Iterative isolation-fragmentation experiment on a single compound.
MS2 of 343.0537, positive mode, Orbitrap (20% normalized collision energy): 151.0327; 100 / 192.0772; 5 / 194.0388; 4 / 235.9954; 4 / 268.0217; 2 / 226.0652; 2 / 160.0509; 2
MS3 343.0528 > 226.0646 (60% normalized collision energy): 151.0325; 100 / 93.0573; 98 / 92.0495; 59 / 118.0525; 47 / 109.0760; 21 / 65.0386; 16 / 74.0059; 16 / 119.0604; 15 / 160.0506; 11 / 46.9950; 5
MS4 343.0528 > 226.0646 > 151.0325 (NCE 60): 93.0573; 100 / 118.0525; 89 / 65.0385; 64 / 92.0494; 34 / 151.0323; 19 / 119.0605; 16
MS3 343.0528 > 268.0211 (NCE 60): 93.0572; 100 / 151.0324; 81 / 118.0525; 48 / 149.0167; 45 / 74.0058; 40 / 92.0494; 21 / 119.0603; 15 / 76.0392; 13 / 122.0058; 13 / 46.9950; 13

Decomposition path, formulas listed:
C12H15N4O4S2+ -(C3H3NO2S)-> C9H12N3O2S+ -(C2H5NO2)-> C7H7N2S+
C12H15N4O4S2+ -(C2H5NO2)-> C10H10N3O2S2+
1. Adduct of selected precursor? [M+H]+
2. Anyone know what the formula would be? C12H14N4O4S2
3. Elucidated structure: COC(=O)N=C(S)Nc1ccccc1NC(S)=NC(=O)OC
4. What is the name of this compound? dimethyl 4,4-o-phenylene-bis (3-thiophanate)
